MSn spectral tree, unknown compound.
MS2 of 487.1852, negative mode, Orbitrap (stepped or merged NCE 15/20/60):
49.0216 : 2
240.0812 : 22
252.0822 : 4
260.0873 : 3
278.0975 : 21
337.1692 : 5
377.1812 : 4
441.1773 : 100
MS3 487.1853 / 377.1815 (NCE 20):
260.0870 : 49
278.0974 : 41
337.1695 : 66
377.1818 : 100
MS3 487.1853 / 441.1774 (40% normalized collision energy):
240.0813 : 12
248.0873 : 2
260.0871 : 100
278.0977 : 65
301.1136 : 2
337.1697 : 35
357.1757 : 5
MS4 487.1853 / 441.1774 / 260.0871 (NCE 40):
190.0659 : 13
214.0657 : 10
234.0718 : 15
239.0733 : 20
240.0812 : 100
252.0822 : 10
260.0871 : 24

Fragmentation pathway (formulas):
C26H26F3N2O4-, minus C2H3FO4 gives C24H23F2N2-
C26H26F3N2O4-, minus CH2O2 gives C25H24F3N2O2-, minus C7H13F2NO2 gives C18H11FN-
1. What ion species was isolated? [M+HCOO]-
2. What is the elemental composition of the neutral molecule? C25H25F3N2O2
3. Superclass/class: Harmala alkaloids
4. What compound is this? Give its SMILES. CC1Cc2c([nH]c3ccccc23)C(c2c(F)cc(C=CC(=O)O)cc2F)N1CC(C)(C)F
